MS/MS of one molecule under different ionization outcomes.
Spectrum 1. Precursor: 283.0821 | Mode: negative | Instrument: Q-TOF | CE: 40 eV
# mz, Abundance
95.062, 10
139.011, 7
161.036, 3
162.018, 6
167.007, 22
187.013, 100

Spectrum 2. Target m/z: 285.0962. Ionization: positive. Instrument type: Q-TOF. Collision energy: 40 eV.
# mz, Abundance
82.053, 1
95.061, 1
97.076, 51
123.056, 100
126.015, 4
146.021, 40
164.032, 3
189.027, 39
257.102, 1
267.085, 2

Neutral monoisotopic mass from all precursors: 284.0894 from 283.0821 as [M-H]-; 284.0889 from 285.0962 as [M+H]+.
Provide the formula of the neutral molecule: C12H11F3N4O. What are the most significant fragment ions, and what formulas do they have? from the [M+H]+ precursor, 189.027 C7H4F3N2O+, 146.021 C6H3F3N+, 126.015 C6H2F2N+, 123.056 C6H7N2O+, 97.076 C5H9N2+. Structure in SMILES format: Cc1cc(C(=O)Nc2cc(C(F)(F)F)ccn2)n(C)n1.
